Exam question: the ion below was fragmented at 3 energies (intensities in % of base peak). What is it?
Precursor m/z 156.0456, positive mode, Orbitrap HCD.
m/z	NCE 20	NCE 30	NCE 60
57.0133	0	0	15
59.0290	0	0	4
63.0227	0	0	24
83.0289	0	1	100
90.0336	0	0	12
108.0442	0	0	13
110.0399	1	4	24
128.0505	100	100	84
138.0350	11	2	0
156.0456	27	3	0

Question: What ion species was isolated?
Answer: [M+H]+
Question: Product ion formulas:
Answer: 138.0350 C7H5FNO+, 128.0505 C6H7FNO+, 110.0399 C6H5FN+, 108.0442 C6H6NO+, 90.0336 C6H4N+, 63.0227 C5H3+
Question: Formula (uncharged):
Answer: C7H6FNO2
Question: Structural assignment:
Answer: O=C(O)Cc1ccc(F)cn1
Question: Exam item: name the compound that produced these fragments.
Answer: 2-(5-FLUOROPYRIDIN-2-YL)ACETIC ACID
